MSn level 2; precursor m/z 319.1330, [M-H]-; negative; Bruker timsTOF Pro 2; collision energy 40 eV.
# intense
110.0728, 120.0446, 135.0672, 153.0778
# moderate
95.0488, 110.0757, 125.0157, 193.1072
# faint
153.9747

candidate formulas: C16H21ClN4O (-0.4 ppm), C19H19F3O (+4.6 ppm), C14H20N6OS (-5.2 ppm), C22H18F2 (+8.2 ppm), C16H20N2O5 (+9.5 ppm); 45 CHNOPSFCl formulas within 10 ppm
formula: C16H21ClN4O
precursor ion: C16H20ClN4O-
groups: amide; benzene ring; pyrazole; aryl chloride
name: 5-amino-N-[1-(4-chlorophenyl)butan-2-yl]-1,3-dimethyl-1H-pyrazole-4-carboxamide
smiles: CCC(Cc1ccc(Cl)cc1)NC(=O)c1c(C)nn(C)c1N
